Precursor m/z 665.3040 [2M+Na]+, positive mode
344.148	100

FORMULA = C17H23NO5
INSTRUMENT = Bruker timsTOF Pro 2
COLLISION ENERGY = 20/40/60 eV combined
CCS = 256.1
